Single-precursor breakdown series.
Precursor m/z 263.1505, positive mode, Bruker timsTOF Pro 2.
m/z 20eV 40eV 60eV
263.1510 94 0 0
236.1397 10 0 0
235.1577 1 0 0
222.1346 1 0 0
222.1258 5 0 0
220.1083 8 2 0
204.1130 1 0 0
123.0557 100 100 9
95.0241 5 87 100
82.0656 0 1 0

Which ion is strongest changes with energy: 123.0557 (C6H7N2O+) at the low end, 95.0241 (C4H3N2O+) at the high end.
Q: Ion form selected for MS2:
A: [M+H-CH3OH]+
Q: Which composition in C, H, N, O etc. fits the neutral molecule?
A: C14H22N4O3
Q: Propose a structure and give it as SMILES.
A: CCn1cc(C(=O)N2CCCC2(COC)C(=O)NC)cn1
